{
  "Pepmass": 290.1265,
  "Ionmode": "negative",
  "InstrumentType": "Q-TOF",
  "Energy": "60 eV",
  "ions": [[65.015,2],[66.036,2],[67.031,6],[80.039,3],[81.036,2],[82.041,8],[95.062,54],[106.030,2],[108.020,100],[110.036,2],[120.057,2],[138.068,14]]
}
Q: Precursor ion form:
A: [M-H]-
Q: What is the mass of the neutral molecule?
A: 291.1331
Q: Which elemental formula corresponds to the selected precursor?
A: C13H16N5O3-
Q: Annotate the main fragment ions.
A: 138.068 C6H8N3O-, 108.020 C4H2N3O-, 95.062 C5H7N2-, 82.041 C3H4N3-, 67.031 C3H3N2-
Q: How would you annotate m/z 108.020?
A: C4H2N3O-
Q: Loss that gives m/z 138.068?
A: C7H8N2O2
Q: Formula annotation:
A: C13H17N5O3
Q: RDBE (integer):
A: 8
Q: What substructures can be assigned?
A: carboxylic acid; amide; pyrazole
Q: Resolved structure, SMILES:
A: CCn1cc(C(=O)Nc2ccn(C(C)(C)C(=O)O)n2)cn1
Q: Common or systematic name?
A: 2-[3-(1-ethyl-1H-pyrazole-4-amido)-1H-pyrazol-1-yl]-2-methylpropanoic acid
